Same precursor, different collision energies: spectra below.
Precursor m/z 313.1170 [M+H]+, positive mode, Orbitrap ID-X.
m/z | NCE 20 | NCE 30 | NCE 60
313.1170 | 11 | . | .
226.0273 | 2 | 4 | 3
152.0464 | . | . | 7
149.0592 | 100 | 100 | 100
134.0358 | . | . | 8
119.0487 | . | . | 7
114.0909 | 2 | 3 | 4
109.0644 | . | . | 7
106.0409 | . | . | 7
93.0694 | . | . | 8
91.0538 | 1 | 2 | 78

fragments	149.0592 C9H9O2+, 91.0538 C7H7+
formula	C17H16N2O4
smiles	COc1c(C)cccc1C(=O)Nc1ccc2c(c1)NC(=O)CO2
